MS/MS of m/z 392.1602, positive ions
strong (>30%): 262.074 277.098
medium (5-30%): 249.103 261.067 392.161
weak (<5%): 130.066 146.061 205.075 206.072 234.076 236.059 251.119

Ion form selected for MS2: [M+H]+
What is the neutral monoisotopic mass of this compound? 391.1532
Give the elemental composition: C22H21N3O4
Translate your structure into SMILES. c1cccc(-n2cc(C(=O)N3CCC(C(=O)O)C3)c(-c3ccccc3OC)n2)c1
MS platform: Bruker timsTOF Pro 2
CE: 20/40/60 eV combined
Collision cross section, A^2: 198.8
